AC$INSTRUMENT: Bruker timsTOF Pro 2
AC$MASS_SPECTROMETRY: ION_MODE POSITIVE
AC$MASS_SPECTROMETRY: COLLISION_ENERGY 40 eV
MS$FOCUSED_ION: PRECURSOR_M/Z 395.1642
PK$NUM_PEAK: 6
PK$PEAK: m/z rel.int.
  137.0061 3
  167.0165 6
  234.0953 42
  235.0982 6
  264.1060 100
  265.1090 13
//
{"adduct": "[M+H]+", "formula": "C19H26N2O5S", "smiles": "O=C(OCC1CCCCN1C(=O)c1cc2c(s1)CCOC2)N1CCOCC1"}
